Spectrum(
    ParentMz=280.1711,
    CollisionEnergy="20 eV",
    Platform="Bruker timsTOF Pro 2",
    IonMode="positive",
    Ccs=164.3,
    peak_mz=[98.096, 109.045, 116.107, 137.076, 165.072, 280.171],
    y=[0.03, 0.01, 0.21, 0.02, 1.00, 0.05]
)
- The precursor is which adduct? [M+H]+
- Top-ranked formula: C16H22FNO2
- Structural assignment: OC1CCCC1CNC1CCCOc2cc(F)ccc21
